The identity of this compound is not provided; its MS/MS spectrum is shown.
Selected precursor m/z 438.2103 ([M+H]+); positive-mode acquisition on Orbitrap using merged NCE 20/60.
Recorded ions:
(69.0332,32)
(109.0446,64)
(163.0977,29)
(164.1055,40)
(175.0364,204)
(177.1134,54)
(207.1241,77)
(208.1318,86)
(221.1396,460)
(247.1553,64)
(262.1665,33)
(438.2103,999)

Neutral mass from [M+H]+: 438.2103 - 1.0073 = 437.2030 Da.
Mass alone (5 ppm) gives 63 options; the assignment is C21H26F3N5O2, error -1.9 ppm, RDBE 10.
Fragment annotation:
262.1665 C13H20N5O+, loss of C8H7F3O
247.1553 C13H19N4O+, loss of C8H8F3NO
221.1396 C11H17N4O+, loss of C10H10F3NO
207.1241 C10H15N4O+, loss of C11H12F3NO
177.1134 C9H13N4+, loss of C12H14F3NO2
175.0364 C8H6F3O+, loss of C13H21N5O
164.1055 C8H12N4+, loss of C13H15F3NO2
69.0332 C4H5O+, loss of C17H22F3N5O
Here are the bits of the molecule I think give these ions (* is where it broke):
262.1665 *N1CCN(c2cc(N3CCOCC3)nc(C)n2)CC1
247.1553 *CCN(CC*)c1cc(N2CCOCC2)nc(C)n1
177.1134 *c1cc(N2CCN(*)CC2)nc(C)n1
175.0364 *Cc1ccc(OC(F)(F)F)cc1
Record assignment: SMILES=Cc1nc(N2CCOCC2)cc(N2CCN(Cc3ccc(OC(F)(F)F)cc3)CC2)n1; formula=C21H26F3N5O2
